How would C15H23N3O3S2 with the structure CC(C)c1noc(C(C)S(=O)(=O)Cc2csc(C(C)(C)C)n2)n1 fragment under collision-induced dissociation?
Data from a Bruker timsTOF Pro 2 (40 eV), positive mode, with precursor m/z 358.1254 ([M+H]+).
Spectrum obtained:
big peaks, > 30 % at m/z 98.0061 [C4H4NS+] 154.0692 [C8H12NS+] 155.0766 [C8H13NS+].
mid-size peaks, 5–30 % at m/z 70.9949 112.0220 140.0536 [C7H10NS+] 156.0717 182.1008.
small peaks, ≤ 5 % at m/z 100.0018 167.0771.
